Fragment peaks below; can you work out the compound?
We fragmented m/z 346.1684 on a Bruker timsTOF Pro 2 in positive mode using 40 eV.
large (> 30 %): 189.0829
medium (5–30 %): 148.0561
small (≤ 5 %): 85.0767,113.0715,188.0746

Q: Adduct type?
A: [M+H]+
Q: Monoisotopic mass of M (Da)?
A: 345.1601
Q: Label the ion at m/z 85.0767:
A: C4H9N2+
Q: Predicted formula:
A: C17H20FN5O2
Q: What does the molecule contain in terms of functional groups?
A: amide; lactam; tertiary amine; benzene ring; piperazine; imidazole; aryl fluoride
Q: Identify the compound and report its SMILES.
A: Cn1ccnc1C(NC(=O)CN1CCNC(=O)C1)c1ccc(F)cc1
